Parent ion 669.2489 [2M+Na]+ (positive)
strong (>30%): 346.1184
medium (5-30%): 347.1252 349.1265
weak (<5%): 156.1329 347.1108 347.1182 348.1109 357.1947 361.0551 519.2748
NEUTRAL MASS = 323.1304
FORMULA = C15H21N3O3S
INSTRUMENT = Bruker timsTOF Pro 2
COLLISION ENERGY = 40 eV
CCS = 252.3
